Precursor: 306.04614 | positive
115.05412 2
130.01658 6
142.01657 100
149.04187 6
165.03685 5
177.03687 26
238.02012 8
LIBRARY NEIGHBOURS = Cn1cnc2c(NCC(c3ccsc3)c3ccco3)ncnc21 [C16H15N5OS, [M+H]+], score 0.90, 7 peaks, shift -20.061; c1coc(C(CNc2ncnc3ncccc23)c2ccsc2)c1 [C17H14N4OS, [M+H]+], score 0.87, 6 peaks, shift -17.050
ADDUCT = [M+H]+
FORMULA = C14H12ClN3OS
PRECURSOR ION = C14H13ClN3OS+
SMILES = Clc1cnc(NCC(c2ccsc2)c2ccco2)nc1
INSTRUMENT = Orbitrap ID-X
COLLISION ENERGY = NCE 20
